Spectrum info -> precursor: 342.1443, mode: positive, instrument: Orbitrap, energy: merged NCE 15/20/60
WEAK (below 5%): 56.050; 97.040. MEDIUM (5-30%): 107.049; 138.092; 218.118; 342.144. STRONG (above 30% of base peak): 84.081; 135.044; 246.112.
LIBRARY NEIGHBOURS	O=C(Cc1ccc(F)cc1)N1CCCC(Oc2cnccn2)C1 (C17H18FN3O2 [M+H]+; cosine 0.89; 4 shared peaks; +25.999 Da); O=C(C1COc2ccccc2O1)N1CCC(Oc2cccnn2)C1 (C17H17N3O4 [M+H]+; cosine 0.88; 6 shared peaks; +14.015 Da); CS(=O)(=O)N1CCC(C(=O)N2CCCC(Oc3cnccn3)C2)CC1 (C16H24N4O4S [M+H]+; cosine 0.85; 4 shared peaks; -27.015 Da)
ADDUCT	[M+H]+
CANDIDATE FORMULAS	C12H20N7O3P (+1.5 ppm), C18H19N3O4 (-1.6 ppm), C11H24FN5O2S2 (+4.3 ppm), C8H20ClF4N7O (+4.8 ppm); 28 CHNOPSFCl formulas within 5 ppm
FORMULA	C18H19N3O4
FRAGMENTS	246.112 C14H16NO3+; 135.044 C8H7O2+; 84.081 C5H10N+
GROUPS	amide; benzene ring; piperidine
SMILES	O=C(C1COc2ccccc2O1)N1CCCC(Oc2cnccn2)C1
